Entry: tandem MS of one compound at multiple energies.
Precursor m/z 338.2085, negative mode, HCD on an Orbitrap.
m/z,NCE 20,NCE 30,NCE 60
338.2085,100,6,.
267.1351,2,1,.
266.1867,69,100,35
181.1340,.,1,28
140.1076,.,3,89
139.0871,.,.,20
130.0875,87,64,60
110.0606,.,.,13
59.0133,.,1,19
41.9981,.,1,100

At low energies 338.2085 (C17H28N3O4-) dominates the spectrum; 41.9981 (CNO-) does so at high energies.
adduct	[M-H]-
fragments	266.1867 C14H24N3O2-, 181.1340 C10H17N2O-, 140.1076 C8H14NO-, 139.0871 C7H11N2O-, 130.0875 C6H12NO2-, 110.0606 C6H8NO-, 59.0133 C2H3O2-, 41.9981 CNO-
formula	C17H29N3O4
smiles	CC(C)N(CCC(=O)O)C(=O)C1CCCN(C(=O)N2CCCC2)C1
